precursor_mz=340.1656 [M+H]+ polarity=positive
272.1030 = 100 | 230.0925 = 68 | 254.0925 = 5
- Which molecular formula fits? C19H21N3O3
- Peak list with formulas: 272.1030 C14H14N3O3+, 254.0925 C14H12N3O2+, 230.0925 C12H12N3O2+
- Which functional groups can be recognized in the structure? amide; benzene ring; pyridine
- Propose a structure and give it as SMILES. c1cc(NC(C)=O)cc(NC(=O)c2ccnc(OC3CCCC3)c2)c1
- Instrument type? Orbitrap ID-X
- CE: NCE 20
